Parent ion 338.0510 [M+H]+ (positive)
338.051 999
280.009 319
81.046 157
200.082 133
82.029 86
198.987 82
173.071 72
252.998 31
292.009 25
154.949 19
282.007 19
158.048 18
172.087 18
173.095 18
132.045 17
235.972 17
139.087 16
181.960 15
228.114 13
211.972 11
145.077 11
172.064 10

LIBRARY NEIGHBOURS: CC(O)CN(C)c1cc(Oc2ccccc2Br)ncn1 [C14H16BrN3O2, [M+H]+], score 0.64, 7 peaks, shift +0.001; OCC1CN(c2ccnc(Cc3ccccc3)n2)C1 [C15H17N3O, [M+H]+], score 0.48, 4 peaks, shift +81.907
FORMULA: C14H16BrN3O2
FRAGMENTS: 280.009 C11H11BrN3O+, 200.082 C11H10N3O+, 173.071 C10H9N2O+, 81.046 C4H5N2+
RDBE: 8
SMILES: CC(CO)N(C)c1cc(Oc2ccccc2Br)ncn1
INSTRUMENT: Bruker timsTOF Pro 2
COLLISION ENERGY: stepped 20/40/60 eV
CCS: 167.8
